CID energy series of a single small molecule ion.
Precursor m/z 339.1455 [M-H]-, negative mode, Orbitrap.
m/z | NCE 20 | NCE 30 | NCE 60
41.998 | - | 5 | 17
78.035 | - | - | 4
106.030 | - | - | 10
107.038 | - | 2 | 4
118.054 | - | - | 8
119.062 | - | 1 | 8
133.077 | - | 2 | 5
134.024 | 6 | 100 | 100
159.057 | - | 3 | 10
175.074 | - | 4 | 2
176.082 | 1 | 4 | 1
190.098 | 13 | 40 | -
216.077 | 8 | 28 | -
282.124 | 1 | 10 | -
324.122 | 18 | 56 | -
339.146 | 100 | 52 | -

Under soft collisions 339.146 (C18H19N4O3-) leads; under hard collisions 134.024 (C7H4NO2-) leads.
Q: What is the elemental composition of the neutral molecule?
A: C18H20N4O3
Q: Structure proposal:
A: COc1ccc(NC(=O)Cn2c(C)cc(-c3nnc(C)o3)c2C)cc1
